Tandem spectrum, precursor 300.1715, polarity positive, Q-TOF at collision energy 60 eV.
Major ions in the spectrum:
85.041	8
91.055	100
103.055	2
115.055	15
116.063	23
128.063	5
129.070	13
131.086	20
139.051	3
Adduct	[M+H]+
Formula	C17H21N3O2
Smiles	Cc1nnc(CCC(=O)N(C)C2CCc3ccccc3C2)o1
Name	N-methyl-3-(5-methyl-1,3,4-oxadiazol-2-yl)-N-(1,2,3,4-tetrahydronaphthalen-2-yl)propanamide
